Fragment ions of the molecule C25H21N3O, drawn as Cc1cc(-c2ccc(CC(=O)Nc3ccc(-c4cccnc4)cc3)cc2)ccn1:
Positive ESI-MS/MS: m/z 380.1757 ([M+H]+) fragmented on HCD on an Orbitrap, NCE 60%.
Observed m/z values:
dominant [above 30% of base peak]: 183.1045 [C13H13N+]. intermediate [5-30%]: 210.0917 [C14H12NO+]. minor [below 5%]: 167.0732 [C12H9N+], 170.0841 [C11H10N2+], 182.0967 [C13H12N+], 184.1122 [C13H14N+].
